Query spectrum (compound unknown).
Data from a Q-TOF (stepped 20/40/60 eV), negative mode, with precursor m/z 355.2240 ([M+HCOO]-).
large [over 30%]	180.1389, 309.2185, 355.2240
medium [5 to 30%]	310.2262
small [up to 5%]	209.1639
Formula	C17H30N2O3
Smiles	O=C(NC1CCCCC1)C1CCCN(CC2(CO)COC2)C1
